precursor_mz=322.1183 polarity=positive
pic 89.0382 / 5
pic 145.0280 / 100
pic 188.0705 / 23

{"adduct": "[M+H]+", "candidate_formulas": "C18H15N3O3 (-1.0 ppm), C14H19F3NO2P (+1.5 ppm), C10H17ClFN7O2 (-1.9 ppm), C11H20F4NO3P (-2.1 ppm); 24 CHNOPSFCl formulas within 5 ppm", "formula": "C18H15N3O3", "precursor_ion": "C18H16N3O3+", "fragments": "188.0705 C11H10NO2+; 145.0280 C9H5O2+; 89.0382 C7H5+", "smiles": "O=C(NCCn1cc(-c2ccco2)cn1)c1cc2ccccc2o1", "instrument": "Orbitrap ID-X", "collision_energy": "NCE 60"}
